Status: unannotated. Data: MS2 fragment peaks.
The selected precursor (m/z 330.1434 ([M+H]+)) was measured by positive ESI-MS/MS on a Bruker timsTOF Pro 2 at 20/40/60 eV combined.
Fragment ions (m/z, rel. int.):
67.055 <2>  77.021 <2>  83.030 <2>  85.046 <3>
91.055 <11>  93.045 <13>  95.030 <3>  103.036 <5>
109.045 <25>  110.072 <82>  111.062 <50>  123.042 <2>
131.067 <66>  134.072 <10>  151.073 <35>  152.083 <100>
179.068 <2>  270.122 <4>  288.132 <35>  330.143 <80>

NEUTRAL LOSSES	C2H2O (ketene) to 288.132
FORMULA	C15H18F3N3O2
GROUPS	amide, pyridine, trifluoromethyl
SMILES	CC(=O)Nc1cccnc1NC(=O)C1CCCC(C(F)(F)F)C1
